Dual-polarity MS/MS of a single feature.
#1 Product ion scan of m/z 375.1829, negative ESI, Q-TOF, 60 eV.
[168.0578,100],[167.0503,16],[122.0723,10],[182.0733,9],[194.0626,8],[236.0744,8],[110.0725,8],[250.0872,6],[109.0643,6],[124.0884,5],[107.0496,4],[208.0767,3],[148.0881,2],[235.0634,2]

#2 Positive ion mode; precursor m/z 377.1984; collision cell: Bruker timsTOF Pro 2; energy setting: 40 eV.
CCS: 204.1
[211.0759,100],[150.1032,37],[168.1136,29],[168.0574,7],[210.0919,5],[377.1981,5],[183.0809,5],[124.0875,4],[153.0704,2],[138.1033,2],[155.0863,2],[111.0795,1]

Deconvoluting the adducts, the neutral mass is 376.1902 from 375.1829 as [M-H]-; 376.1911 from 377.1984 as [M+H]+.
Best-fit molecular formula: C22H24N4O2
Q: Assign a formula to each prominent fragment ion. from the [M-H]- precursor, 250.0872 C16H12NO2-; 194.0626 C13H8NO-; 167.0503 C12H7O-; 122.0723 C6H8N3-; 110.0725 C5H8N3-
Predicted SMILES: C1(NC(=O)c2ccc(OC)c(-c3ccccc3)c2)CCc2nc(CC)nn2C1
